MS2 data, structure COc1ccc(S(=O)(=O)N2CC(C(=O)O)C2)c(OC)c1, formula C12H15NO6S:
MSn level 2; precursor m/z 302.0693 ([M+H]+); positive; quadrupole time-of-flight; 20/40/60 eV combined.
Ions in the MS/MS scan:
+++ 30-100%:
153.0553 201.0224 [C8H9O4S+]
++ 5-30%:
77.0391 [C6H5+] 92.0261 [C6H4O+] 107.0131 107.0497 [C7H7O+] 122.0369 [C7H6O2+] 125.0603 [C7H9O2+]
